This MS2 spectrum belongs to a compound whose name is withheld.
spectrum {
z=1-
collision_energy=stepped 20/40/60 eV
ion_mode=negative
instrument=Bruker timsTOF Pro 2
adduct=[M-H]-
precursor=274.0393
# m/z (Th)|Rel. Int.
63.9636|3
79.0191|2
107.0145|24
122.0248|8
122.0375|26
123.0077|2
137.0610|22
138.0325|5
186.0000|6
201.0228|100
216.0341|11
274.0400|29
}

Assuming [M-H]-, what neutral mass results? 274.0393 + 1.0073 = 275.0466 Da.
formula_candidates=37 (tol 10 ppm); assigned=C10H13NO6S; error=+0.8 ppm; rdbe=5
Major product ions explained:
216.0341 C8H10NO4S-, loss of C2H2O2
201.0228 C8H9O4S-, loss of C2H3NO2
137.0610 C8H9O2-, loss of C2H3NO4S
122.0375 C7H6O2-, loss of C3H6NO4S
Which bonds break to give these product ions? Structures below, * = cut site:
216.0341 *NS(=O)(=O)c1ccc(OC)c(OC)c1
201.0228 *S(=O)(=O)c1ccc(OC)c(OC)c1
137.0610 *c1ccc(OC)c(OC)c1
The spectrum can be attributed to 2-(3,4-dimethoxybenzenesulfonamido)acetic acid, C10H13NO6S, COc1ccc(S(=O)(=O)NCC(=O)O)cc1OC.
Other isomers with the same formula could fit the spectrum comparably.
